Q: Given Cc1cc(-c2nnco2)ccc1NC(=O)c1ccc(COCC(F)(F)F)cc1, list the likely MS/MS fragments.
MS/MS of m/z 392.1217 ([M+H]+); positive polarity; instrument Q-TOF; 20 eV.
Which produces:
```text
118.0415 (2)
131.0497 (2)
200.0456 (23) (C10H6N3O2+)
274.0982 (6)
292.1086 (100)
350.1002 (2)
392.1224 (87) (C19H17F3N3O3+)
```
